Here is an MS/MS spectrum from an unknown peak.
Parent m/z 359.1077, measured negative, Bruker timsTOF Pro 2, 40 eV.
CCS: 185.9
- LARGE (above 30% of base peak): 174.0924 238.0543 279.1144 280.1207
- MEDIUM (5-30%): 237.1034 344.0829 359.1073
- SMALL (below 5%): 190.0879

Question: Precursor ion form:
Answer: [M-H]-
Question: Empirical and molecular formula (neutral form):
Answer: C18H20N2O4S
Question: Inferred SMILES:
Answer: COc1ccccc1NS(=O)(=O)c1ccc2c(c1)CCCN2C(C)=O
Question: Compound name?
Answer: 1-acetyl-N-(2-methoxyphenyl)-1,2,3,4-tetrahydroquinoline-6-sulfonamide
